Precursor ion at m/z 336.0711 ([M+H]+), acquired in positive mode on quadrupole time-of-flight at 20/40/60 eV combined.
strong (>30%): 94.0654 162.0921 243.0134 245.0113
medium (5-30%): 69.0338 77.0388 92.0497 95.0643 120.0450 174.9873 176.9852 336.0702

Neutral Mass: 335.0633
Formula: C15H18BrN3O
Groups: amide; benzene ring; pyrazole; aryl bromide
Smiles: Cc1nn(C(C)CC(=O)Nc2ccccc2)c(C)c1Br
